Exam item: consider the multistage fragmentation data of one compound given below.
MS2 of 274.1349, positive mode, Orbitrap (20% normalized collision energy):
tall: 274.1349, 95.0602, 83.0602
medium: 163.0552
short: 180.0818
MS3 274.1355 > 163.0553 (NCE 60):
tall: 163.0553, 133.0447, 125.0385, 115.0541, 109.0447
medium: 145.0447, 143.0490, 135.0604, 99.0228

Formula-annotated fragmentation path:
C15H17FN3O+ -(C5H9N3)-> C10H8FO+
1. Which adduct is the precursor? [M+H]+
2. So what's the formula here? C15H16FN3O
3. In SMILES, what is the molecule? Cc1[nH]ncc1CNC(=O)C1CC1c1ccc(F)cc1
